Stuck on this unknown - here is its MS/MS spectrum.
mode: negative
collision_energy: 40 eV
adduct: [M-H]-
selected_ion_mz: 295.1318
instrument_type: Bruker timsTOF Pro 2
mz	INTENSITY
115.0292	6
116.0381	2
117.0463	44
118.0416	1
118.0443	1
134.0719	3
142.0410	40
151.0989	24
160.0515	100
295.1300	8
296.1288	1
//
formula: C15H16N6O
smiles: O=C(c1cccc2[nH]cnc12)N1CCCCC1c1nc[nH]n1
name: 4-[2-(1H-1,2,4-triazol-3-yl)piperidine-1-carbonyl]-1H-1,3-benzodiazole
